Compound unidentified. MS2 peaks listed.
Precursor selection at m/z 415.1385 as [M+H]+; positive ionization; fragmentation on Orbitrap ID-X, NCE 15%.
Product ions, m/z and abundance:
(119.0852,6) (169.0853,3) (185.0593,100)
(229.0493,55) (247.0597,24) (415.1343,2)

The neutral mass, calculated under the [M+H]+ assumption, is 415.1385 - 1.0073 = 414.1312 Da.
Accurate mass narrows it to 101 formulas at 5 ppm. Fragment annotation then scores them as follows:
C20H24F2O5S -0.1 ppm, 100%
C22H22O8 -0.6 ppm, 100%
C16H23N4O7P +1.9 ppm, 100%
C15H22N6O6S -2.2 ppm, 100%
Coverage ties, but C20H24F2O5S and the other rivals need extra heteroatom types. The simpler C22H22O8 is right (-0.6 ppm; RDBE 12).
MS2 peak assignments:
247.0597 C13H11O5+, loss of C9H12O3
229.0493 C13H9O4+, loss of C9H14O4
185.0593 C12H9O2+, loss of C10H14O6
169.0853 C9H13O3+, loss of C13H10O5
Rough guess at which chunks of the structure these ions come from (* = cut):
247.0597 *C1c2cc3c(cc2C(O)C2COC(=O)C12)OCO3
229.0493 *C1c2cc3c(cc2C(*)C2C(=O)OCC12)OCO3
169.0853 *c1cc(OC)c(OC)c(OC)c1
These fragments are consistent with (-)-epipodophyllotoxin, C22H22O8 (O1COc2cc3c(cc21)C(O)C1COC(=O)C1C3c1cc(OC)c(OC)c(OC)c1).
Into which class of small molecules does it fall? Podophyllotoxins
Reported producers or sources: Sinopodophyllum hexandrum, Podophyllum peltatum, Dysosma pleiantha and 36 more
